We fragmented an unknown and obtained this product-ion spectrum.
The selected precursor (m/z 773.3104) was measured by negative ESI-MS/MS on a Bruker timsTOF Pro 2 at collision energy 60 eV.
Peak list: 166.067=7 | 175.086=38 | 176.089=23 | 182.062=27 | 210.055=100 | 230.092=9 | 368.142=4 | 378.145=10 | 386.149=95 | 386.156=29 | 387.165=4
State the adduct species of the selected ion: [2M-H]-
What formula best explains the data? C23H21N3O3
Structure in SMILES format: O=C(CNC(=O)c1ccc2ccccc2c1)Nc1cccc(N2CCCC2=O)c1
Name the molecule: 2-[(naphthalen-2-yl)formamido]-N-[3-(2-oxopyrrolidin-1-yl)phenyl]acetamide
